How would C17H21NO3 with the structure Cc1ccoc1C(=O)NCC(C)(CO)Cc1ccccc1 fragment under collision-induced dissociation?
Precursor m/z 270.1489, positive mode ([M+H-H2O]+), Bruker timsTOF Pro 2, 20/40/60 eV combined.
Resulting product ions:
**Major (>30%)** 109.0289,145.1021
**Moderate (5-30%)** 91.0542,105.0703,115.0542,117.0701,126.0554,138.0549,270.1490
**Minor (<5%)** 81.0329,129.0706,130.0779
CCS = 158.6
